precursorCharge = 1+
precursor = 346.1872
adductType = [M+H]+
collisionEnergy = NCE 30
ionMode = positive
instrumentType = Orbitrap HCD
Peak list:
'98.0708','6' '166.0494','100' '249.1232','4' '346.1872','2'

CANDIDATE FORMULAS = C17H23N5O3 (-0.5 ppm), C12H24ClN9O (+2.0 ppm), C17H26ClF2N3 (+4.6 ppm); 18 CHNOPSFCl formulas within 5 ppm
FORMULA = C17H23N5O3
FRAGMENTS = 249.1232 C13H17N2O3+; 166.0494 C8H8NO3+; 98.0708 C4H8N3+
RDBE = 9
SMILES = CCn1cnnc1C1CCCCN1C(=O)c1ccc(OC)nc1OC
NAME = 3-[2-(4-ETHYL-4H-1,2,4-TRIAZOL-3-YL)PIPERIDINE-1-CARBONYL]-2,6-DIMETHOXYPYRIDINE
